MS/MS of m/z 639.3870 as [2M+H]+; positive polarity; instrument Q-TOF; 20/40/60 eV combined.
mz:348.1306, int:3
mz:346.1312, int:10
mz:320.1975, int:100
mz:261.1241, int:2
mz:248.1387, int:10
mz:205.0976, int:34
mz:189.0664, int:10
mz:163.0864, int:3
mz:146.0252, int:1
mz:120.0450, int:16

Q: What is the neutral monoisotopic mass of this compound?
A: 319.1896
Q: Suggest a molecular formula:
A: C17H25N3O3
Q: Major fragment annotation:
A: 320.1975 C17H26N3O3+; 248.1387 C13H18N3O2+; 205.0976 C11H13N2O2+; 189.0664 C10H9N2O2+; 120.0450 C7H6NO+
Q: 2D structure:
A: CC(C)NC(=O)Nc1ccc(C(=O)N2CCOCC2(C)C)cc1
